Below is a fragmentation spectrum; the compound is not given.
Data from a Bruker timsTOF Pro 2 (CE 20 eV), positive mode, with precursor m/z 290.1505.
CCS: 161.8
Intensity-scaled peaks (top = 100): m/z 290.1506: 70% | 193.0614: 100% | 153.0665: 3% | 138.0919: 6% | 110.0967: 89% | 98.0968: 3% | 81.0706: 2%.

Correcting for [M+H]+, the parent compound comes out at 290.1505 - 1.0073 = 289.1432 Da.
Accurate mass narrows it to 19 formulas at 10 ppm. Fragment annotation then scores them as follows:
C8H19N9OS -0.4 ppm, 100%
C15H19N3O3 +2.0 ppm, 100%
C13H21F2N3S +2.8 ppm, 95%
C10H20ClN7O +5.0 ppm, 100%
C9H20N7O2P +5.6 ppm, 100%
Parsimony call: C15H19N3O3 (+2.0 ppm, RDBE 8) beats C8H19N9OS, which covers the fragments equally but needs more heteroatom kinds.
Explaining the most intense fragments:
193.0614 C9H9N2O3+, loss of C6H11N
153.0665 C7H9N2O2+, loss of C8H11NO
138.0919 C8H12NO+, loss of C7H8N2O2
110.0967 C7H12N+, loss of C8H8N2O3
The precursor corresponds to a C15H19N3O3 species with structure c1(NC(=O)CN2CC3CCC3C2)cccc(C(=O)OC)n1.
